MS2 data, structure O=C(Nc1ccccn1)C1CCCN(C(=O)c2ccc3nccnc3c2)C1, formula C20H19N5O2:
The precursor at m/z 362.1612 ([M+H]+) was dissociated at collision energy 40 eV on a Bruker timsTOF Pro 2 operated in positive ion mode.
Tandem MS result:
240.114=61 C14H14N3O+
157.040=1000 C9H5N2O+
129.045=87 C8H5N2+
95.060=38 C5H7N2+
